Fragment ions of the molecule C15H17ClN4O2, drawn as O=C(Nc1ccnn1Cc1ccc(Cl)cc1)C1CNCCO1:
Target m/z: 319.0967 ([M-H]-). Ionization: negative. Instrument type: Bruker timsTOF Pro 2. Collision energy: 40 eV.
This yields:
• 108.021 (100) C4H2N3O-
• 206.049 (43) C10H9ClN3-
• 319.098 (31) C15H16ClN4O2-
• 81.034 (23) C5H5O-
• 227.069 (14)
• 204.033 (6) C10H7ClN3-
• 82.042 (5) C3H4N3-
• 94.042 (5) C4H4N3-
• 165.021 (3)
• 165.025 (3)
• 154.065 (3)
CCS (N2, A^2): 175.4
